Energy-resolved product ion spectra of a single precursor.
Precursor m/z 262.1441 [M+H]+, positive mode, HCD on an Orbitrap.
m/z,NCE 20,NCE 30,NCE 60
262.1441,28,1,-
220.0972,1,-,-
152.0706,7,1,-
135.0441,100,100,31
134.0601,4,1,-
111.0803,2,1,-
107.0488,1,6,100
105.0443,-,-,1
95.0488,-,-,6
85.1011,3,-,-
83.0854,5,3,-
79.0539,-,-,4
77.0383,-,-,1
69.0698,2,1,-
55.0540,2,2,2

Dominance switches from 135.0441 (C8H7O2+) to 107.0488 (C7H7O+) across the collision energy range.
Q: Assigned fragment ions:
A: 135.0441 C8H7O2+; 107.0488 C7H7O+
Q: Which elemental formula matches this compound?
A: C15H19NO3
Q: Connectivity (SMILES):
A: O=C(CCC1CCC1)NCc1ccc(C(=O)O)cc1
